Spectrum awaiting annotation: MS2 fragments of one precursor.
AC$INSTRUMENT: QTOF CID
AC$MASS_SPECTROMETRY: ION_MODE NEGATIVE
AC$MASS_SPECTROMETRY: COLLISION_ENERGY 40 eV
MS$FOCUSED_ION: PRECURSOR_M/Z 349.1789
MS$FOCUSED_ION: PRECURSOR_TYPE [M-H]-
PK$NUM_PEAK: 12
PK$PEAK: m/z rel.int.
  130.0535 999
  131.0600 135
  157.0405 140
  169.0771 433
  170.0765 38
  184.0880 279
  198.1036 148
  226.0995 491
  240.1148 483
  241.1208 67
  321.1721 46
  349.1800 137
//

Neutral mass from [M-H]-: 349.1789 + 1.0073 = 350.1862 Da.
Filtering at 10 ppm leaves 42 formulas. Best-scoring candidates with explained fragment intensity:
C16H23FN6O2 -1.4 ppm, 95%
C19H22N6O +1.9 ppm, 95%
C17H27N4O2P -2.8 ppm, 95%
C18H26N2O5 +5.7 ppm, 80%
C16H26N6OS -7.7 ppm, 94%
Tied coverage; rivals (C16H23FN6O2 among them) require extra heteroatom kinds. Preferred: C19H22N6O, +1.9 ppm, RDBE 12.
Can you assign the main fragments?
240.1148 C14H14N3O-, loss of C5H7N3
226.0995 C13H12N3O-, loss of C6H9N3
198.1036 C12H12N3-, loss of C7H9N3O
184.0880 C11H10N3-, loss of C8H11N3O
157.0405 C9H5N2O-, loss of C10H16N4
130.0535 C8H6N2-, loss of C11H15N4O
Result: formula C19H22N6O, SMILES O=C(Cc1ccc2[nH]ncc2c1)N1CCCC1Cn1cc(C2CC2)nn1
